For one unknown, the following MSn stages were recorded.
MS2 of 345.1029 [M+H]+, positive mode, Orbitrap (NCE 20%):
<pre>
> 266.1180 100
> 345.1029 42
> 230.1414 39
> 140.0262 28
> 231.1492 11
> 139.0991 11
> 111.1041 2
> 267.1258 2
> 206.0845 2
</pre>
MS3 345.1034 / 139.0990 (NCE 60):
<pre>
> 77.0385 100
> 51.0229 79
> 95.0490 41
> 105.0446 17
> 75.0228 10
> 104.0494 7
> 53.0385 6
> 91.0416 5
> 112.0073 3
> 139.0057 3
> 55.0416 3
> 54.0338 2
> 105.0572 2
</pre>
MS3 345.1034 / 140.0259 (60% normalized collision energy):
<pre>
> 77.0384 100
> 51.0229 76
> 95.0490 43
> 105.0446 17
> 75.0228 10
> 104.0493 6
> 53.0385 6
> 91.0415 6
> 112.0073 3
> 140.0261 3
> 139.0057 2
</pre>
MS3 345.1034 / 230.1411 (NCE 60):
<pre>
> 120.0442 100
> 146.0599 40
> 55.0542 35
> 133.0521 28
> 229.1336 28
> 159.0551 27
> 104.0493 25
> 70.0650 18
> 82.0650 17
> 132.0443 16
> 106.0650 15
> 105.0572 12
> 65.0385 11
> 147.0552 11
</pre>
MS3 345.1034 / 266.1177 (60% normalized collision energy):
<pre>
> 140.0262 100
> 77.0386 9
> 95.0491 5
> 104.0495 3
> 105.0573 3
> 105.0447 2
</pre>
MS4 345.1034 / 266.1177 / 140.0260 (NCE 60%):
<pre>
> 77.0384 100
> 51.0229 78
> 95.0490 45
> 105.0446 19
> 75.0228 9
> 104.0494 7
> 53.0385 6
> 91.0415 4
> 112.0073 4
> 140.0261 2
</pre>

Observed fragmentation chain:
C15H22ClN2O3S+, minus C7H9ClNO2S gives C8H13NO+
C15H22ClN2O3S+, minus C8H15NO3S gives C7H7ClN+
C15H22ClN2O3S+, minus CH4ClO2S gives C14H18N2O+
C15H22ClN2O3S+, minus CH3O2S gives C14H19ClN2O+, minus C7H12NO gives C7H7ClN+
1. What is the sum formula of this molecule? C15H21ClN2O3S
2. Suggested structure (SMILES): CC1CCN(C(=O)CN(c2ccccc2Cl)S(C)(=O)=O)CC1
3. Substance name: N-(2-chlorophenyl)-N-[2-(4-methyl-1-piperidinyl)-2-oxoethyl]methanesulfonamide
